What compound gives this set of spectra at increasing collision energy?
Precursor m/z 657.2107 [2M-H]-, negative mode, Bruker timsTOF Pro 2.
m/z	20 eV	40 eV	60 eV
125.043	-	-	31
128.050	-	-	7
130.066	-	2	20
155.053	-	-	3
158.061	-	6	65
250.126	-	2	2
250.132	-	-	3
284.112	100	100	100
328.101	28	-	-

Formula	C18H19NO3S
Smiles	CCc1sc(C(=O)N2CCC(C(=O)O)c3ccccc32)cc1C
